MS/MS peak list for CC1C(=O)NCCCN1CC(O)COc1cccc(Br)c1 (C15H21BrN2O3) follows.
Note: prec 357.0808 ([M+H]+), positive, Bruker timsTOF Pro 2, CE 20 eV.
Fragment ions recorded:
strong: [286.0443 329.0866]
medium: [272.0288 357.0820]
weak: [72.0815]
